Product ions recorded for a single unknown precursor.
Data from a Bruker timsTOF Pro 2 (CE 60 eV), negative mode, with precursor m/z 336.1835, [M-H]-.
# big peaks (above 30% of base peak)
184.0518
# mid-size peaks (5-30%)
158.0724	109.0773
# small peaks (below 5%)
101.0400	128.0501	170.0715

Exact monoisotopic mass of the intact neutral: 337.1903. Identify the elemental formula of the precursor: C19H22N5O-. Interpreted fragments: 184.0518 C10H6N3O-; 170.0715 C10H8N3-; 158.0724 C9H8N3-; 128.0501 C9H6N-; 109.0773 C6H9N2-. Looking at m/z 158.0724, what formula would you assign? C9H8N3-. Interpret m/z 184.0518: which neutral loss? C9H16N2. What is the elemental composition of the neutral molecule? C19H23N5O. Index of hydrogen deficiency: 11. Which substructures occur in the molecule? amide; benzene ring; pyrazole. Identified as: 1,3,5-trimethyl-N-[3-phenyl-1-(propan-2-yl)-1H-pyrazol-5-yl]-1H-pyrazole-4-carboxamide. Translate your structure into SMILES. Cc1nn(C)c(C)c1C(=O)Nc1cc(-c2ccccc2)nn1C(C)C.
